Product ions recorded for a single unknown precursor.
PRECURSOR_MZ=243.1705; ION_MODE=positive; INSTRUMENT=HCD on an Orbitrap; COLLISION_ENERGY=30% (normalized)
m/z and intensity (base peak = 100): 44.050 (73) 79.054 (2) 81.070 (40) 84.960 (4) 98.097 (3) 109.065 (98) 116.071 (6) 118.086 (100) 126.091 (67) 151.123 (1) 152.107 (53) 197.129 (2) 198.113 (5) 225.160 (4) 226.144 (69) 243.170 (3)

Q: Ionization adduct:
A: [M+H]+
Q: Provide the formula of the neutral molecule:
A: C12H22N2O3
Q: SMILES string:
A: CCOC(=O)C(C)NC(=O)C1CCCC1CN
